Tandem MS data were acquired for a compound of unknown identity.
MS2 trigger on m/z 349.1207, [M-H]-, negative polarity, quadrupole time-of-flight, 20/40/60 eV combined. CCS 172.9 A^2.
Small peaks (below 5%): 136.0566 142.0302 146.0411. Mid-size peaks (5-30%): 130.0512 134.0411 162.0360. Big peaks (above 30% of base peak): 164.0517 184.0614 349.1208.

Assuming [M-H]-, subtracting the adduct gives 349.1207 + 1.0073 = 350.1280 Da for the neutral.
My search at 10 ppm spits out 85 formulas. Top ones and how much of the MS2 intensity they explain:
C17H19FN2O5 +0.5 ppm, 100%
C13H18N8O2S +1.8 ppm, 100%
C11H20FN6O4P +3.5 ppm, 100%
C18H20F2N2OS +4.4 ppm, 100%
Although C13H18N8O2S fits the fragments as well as C17H19FN2O5 does, the formula is C17H19FN2O5 (+0.5 ppm, RDBE 9).
Going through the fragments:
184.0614 C8H10NO4-, loss of C9H8FNO
164.0517 C9H7FNO-, loss of C8H11NO4
162.0360 C9H5FNO-, loss of C8H13NO4
146.0411 C9H5FN-, loss of C8H13NO5
142.0302 C9H4NO-, loss of C8H14FNO4
134.0411 C8H5FN-, loss of C9H13NO5
130.0512 C5H8NO3-, loss of C12H10FNO2
Observed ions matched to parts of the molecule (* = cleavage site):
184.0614 *CCC(=O)N1CCOC(C(=O)O)C1
164.0517 *N1C(=O)CCc2cc(F)ccc21
162.0360 *N1C(=O)CCc2cc(F)ccc21
142.0302 *c1ccc2c(c1)CCC(=O)N2*
Answer: C17H19FN2O5, O=C(O)C1CN(C(=O)CCN2C(=O)CCc3cc(F)ccc32)CCO1
